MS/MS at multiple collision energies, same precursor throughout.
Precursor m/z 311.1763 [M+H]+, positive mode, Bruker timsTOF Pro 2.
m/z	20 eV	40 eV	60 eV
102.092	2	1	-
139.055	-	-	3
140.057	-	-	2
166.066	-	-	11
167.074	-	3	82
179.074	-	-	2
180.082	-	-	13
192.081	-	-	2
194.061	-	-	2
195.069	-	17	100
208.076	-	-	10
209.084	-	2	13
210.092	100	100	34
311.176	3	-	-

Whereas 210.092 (C14H12NO+) is the most intense fragment under gentle conditions, 195.069 (C13H9NO+) prevails under harsh ones.
- Major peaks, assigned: 210.092 C14H12NO+; 209.084 C14H11NO+; 195.069 C13H9NO+; 180.082 C13H10N+; 167.074 C12H9N+; 166.066 C12H8N+
- What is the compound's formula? C19H22N2O2
- Molecule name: (1-{2-[(4-methylphenyl)amino]benzoyl}pyrrolidin-3-yl)methanol
- Annotated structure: Cc1ccc(Nc2ccccc2C(=O)N2CCC(CO)C2)cc1
